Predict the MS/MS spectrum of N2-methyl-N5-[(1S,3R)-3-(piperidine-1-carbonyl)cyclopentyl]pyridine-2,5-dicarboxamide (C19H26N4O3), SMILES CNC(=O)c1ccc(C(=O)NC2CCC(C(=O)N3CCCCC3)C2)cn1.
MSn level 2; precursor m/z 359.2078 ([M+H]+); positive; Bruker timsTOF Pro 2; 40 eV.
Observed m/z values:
86.0973 133 C5H12N+
106.0295 62 C6H4NO+
108.0449 55 C6H6NO+
112.0763 86 C6H10NO+
135.0561 89 C7H7N2O+
163.0510 999 C8H7N2O2+
180.1391 82 C11H18NO+
223.1450 49 C12H19N2O2+
CCS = 194.8
